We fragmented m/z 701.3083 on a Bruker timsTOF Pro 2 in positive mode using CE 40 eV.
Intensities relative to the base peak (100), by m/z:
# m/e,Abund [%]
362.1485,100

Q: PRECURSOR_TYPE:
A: [2M+Na]+
Q: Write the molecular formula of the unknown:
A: C19H21N3O3
Q: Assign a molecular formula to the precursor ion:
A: C38H42N6NaO6+
Q: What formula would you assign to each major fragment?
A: 362.1485 C19H21N3NaO3+
